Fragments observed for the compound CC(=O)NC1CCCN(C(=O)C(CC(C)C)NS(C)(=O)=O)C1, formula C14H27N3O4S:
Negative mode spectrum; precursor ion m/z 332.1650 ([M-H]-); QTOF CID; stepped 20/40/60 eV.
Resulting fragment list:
332.166 | 100 C14H26N3O4S-
78.987 | 41 CH3O2S-
141.103 | 40 C7H13N2O-
162.060 | 18 C6H12NO2S-
139.088 | 17 C7H11N2O-
63.963 | 6 O2S-
190.054 | 3 C7H12NO3S-
290.155 | 2 C12H24N3O3S-
Collision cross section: 176.7
